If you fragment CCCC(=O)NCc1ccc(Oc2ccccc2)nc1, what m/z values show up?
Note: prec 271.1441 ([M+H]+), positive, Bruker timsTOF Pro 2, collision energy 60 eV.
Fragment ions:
<m_z>77.0397 80.0507 108.0453 108.0694 127.0551 128.0627 154.0657 156.0811</m_z>
<height>92 66 100 35 35 60 49 47</height>
<assignment>"C6H5+" "C5H6N+" "C6H6NO+" "C6H8N2+" "" "" "C11H8N+" "C11H10N+"</assignment>
